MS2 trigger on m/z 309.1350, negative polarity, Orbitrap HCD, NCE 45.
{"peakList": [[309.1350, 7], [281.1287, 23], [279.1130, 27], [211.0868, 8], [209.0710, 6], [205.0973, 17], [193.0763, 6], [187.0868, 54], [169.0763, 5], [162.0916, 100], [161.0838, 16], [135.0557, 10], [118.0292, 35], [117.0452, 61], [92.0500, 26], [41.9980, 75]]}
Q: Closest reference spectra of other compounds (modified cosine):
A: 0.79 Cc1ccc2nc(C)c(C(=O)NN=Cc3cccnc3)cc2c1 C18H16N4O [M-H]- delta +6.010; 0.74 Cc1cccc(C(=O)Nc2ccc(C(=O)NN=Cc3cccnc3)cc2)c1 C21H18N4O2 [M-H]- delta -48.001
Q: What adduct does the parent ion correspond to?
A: [M-H]-
Q: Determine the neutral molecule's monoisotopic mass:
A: 310.1430
Q: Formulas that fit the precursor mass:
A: C13H23FO7 (-1.6 ppm), C17H18N4O2 (-2.3 ppm), C10H15FN10O (+2.7 ppm); 17 CHNOPSFCl formulas within 5 ppm
Q: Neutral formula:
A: C17H18N4O2
Q: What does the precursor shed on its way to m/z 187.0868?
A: C6H6N2O
Q: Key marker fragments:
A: 41.9980 = cyanate
Q: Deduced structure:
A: CCCC(=O)Nc1ccc(C(=O)NN=Cc2cccnc2)cc1
